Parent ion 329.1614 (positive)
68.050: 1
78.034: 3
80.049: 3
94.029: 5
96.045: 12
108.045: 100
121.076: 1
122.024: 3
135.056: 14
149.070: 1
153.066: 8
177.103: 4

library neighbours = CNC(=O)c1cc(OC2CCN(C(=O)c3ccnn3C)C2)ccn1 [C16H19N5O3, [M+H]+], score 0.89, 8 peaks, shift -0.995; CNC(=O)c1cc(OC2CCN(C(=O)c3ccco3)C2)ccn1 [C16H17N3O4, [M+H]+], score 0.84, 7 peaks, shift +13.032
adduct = [M+H]+
neutral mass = 328.1535
formula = C17H20N4O3
fragments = 135.056 C7H7N2O+; 108.045 C6H6NO+; 96.045 C5H6NO+
smiles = CNC(=O)c1cc(OC2CCN(C(=O)c3cc[nH]c3C)C2)ccn1
instrument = Bruker timsTOF Pro 2
collision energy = 40 eV
ccs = 172.6
